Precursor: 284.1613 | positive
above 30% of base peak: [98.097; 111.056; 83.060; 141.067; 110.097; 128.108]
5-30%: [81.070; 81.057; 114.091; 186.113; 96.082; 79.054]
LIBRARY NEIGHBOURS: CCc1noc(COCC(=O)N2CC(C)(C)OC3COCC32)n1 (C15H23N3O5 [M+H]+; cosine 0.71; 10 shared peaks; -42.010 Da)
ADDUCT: [M+H]+
NEUTRAL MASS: 283.1532
CANDIDATE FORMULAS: C10H22FN3O5 (-1.1 ppm), C13H21N3O4 (+2.9 ppm), C13H22ClN5 (-8.3 ppm), C10H25N3O4S (-9.0 ppm), C13H24ClF2NO (+9.1 ppm); 18 CHNOPSFCl formulas within 10 ppm
FORMULA: C13H21N3O4
SMILES: CCc1noc(COCC(=O)N2CC(O)CCC2C)n1
INSTRUMENT: Bruker timsTOF Pro 2
COLLISION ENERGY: 40 eV
CCS: 165.1
